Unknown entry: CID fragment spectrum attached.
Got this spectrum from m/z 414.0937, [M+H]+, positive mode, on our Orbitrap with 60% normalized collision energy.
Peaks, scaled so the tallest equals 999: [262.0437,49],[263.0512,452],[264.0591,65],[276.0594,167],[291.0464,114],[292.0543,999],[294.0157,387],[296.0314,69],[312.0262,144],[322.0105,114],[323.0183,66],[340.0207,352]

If [M+H]+ is correct, the neutral compound is 414.0937 - 1.0073 = 413.0864 Da.
Accurate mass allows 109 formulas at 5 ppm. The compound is C20H19N3O3S2 (-0.9 ppm, 13 rings plus double bonds).
Assigned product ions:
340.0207 C16H10N3O2S2+, loss of C4H10O
312.0262 C15H10N3OS2+, loss of C5H10O2
294.0157 C15H8N3S2+, loss of C5H12O3
292.0543 C16H10N3OS+, loss of C4H10O2S
276.0594 C16H10N3S+, loss of C4H10O3S
Substructure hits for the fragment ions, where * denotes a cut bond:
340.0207 *c1cc2nccc(Nc3ccc4scnc4c3)c2cc1S(*)(=O)=O
292.0543 *c1cc2c(Nc3ccc4scnc4c3)ccnc2cc1O
276.0594 *c1cc2nccc(Nc3ccc4scnc4c3)c2cc1*
So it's CC(C)(C)S(=O)(=O)c1cc2c(Nc3ccc4scnc4c3)ccnc2cc1O, which fits C20H19N3O3S2.
